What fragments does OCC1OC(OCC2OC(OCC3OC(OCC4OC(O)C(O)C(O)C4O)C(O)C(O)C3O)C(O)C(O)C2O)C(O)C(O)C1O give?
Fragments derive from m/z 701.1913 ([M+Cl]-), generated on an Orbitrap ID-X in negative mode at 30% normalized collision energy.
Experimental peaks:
(101.024,7) C4H5O3-
(179.055,28) C6H11O6-
(341.107,21) C12H21O11-
(383.117,42) C14H23O12-
(443.139,9) C16H27O14-
(545.171,100) C20H33O17-
